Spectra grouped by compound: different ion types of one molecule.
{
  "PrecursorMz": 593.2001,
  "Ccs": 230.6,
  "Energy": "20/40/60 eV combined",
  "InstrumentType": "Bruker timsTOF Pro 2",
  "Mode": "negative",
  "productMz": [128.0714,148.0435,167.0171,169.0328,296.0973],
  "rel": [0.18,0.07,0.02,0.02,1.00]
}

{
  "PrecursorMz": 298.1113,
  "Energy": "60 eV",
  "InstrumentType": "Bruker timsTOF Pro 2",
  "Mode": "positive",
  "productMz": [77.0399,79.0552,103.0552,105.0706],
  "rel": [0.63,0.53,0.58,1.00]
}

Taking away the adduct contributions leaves 297.1037 from 593.2001 as [2M-H]-, 297.1040 from 298.1113 as [M+H]+.
Determine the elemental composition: C14H19NO4S
Peak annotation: from the [M+H]+ precursor, 105.0706 C8H9+; 103.0552 C8H7+; 79.0552 C6H7+; 77.0399 C6H5+
Suggested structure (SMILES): O=C(O)C1CCN(S(=O)(=O)CCc2ccccc2)CC1
Assigned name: 1-(2-phenylethanesulfonyl)piperidine-4-carboxylic acid
